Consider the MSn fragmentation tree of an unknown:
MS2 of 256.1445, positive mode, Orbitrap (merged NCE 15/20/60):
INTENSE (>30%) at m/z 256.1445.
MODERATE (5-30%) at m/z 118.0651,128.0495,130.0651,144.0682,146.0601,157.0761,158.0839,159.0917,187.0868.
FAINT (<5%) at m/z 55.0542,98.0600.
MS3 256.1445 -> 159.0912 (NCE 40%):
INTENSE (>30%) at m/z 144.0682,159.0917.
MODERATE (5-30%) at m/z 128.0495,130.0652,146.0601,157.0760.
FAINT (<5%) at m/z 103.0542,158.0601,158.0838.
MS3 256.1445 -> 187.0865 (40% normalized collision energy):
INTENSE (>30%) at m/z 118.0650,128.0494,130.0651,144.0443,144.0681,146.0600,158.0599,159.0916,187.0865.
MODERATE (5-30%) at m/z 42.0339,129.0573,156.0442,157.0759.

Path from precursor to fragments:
C15H18N3O+ -(C5H7NO)-> C10H11N2+
C15H18N3O+ -(C4H7N)-> C11H11N2O+
How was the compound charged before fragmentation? [M+H]+. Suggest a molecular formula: C15H17N3O. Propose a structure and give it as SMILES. CNc1cc(C(=O)N2CCCC2)c2ccccc2n1.
